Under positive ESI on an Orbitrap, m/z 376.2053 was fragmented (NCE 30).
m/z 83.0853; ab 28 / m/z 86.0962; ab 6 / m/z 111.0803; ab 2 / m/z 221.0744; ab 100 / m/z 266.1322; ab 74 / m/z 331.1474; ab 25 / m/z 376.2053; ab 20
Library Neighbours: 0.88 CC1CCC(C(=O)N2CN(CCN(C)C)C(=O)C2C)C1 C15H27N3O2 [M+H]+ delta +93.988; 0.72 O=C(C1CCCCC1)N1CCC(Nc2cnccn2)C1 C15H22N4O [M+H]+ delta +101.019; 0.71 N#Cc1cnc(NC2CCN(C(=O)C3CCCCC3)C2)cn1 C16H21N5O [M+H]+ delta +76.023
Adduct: [M+H]+
Candidate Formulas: C20H29N3O2S (-0.1 ppm), C15H32F2NO5P (-1.6 ppm), C15H24F3N7O (-3.8 ppm), C11H29N5O9 (+4.0 ppm); 34 CHNOPSFCl formulas within 5 ppm
Formula: C20H29N3O2S
Fragments: 331.1474 C18H23N2O2S+, 266.1322 C13H20N3OS+, 221.0744 C11H13N2OS+, 86.0962 C5H12N+, 83.0853 C6H11+
Rdbe: 8
Smiles: COc1ccc2sc(N(CCCN(C)C)C(=O)C3CCCCC3)nc2c1
